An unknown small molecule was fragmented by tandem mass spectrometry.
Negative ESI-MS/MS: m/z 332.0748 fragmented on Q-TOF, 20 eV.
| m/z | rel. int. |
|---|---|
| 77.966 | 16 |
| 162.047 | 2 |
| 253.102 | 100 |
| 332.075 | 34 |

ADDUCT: [M-H]-
NEUTRAL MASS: 333.0817
PRECURSOR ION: C12H18N3O4S2-
FRAGMENTS: 253.102 C12H17N2O2S-, 77.966 NO2S-
FORMULA: C12H19N3O4S2
NAME: 4-(phenylmethanesulfonamido)piperidine-1-sulfonamide
SMILES: NS(=O)(=O)N1CCC(NS(=O)(=O)Cc2ccccc2)CC1
